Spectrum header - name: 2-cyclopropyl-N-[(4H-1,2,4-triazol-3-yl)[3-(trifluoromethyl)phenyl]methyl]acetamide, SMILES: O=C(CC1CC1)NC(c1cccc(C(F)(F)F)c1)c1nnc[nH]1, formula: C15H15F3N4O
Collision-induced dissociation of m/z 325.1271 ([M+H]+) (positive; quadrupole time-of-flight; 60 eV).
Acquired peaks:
MODERATE (5-30%): m/z 172.038 [C8H5F3N+]; 179.042
MAJOR (>30%): m/z 151.036; 152.033; 157.065; 199.048; 206.053; 226.059 [C10H7F3N3+]
CCS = 174.2
